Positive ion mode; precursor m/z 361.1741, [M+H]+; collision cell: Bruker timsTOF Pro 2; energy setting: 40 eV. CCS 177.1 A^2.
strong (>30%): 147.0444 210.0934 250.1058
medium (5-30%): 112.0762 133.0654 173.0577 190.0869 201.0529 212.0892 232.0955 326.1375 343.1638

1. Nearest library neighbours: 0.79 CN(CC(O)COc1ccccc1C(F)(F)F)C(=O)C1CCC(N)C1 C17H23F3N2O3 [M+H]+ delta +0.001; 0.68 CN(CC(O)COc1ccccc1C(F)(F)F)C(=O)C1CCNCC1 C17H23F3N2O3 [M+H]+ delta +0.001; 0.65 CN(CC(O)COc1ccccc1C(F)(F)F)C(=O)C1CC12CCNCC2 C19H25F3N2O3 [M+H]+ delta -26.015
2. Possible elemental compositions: C17H23F3N2O3 (+2.1 ppm), C22H29ClS (-2.8 ppm), C20H22F2N2O2 (+5.2 ppm), C25H22F2 (-5.9 ppm), C15H23ClF2N6 (+7.6 ppm); 70 CHNOPSFCl formulas within 10 ppm
3. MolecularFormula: C17H23F3N2O3
4. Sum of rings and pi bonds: 6
5. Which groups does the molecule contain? amide, alcohol, primary amine, benzene ring, trifluoromethyl
6. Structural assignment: CN(CC(O)COc1ccccc1C(F)(F)F)C(=O)C1CCCC1N
